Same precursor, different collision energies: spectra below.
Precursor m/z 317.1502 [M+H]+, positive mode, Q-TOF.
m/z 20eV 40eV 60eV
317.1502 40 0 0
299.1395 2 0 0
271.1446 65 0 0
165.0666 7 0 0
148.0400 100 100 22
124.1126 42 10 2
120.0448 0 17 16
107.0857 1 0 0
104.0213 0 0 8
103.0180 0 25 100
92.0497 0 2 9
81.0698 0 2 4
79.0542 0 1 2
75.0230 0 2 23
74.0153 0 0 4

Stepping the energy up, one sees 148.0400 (C8H6NO2+) lose its lead to 103.0180 (C7H3O+).
1. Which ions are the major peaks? 271.1446 C16H19N2O2+, 148.0400 C8H6NO2+, 124.1126 C8H14N+, 120.0448 C7H6NO+, 103.0180 C7H3O+, 75.0230 C6H3+
2. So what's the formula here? C17H20N2O4
3. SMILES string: C1(C(=O)O)CC2CCCCC2N1C(=O)c1ccc(C(N)=O)cc1
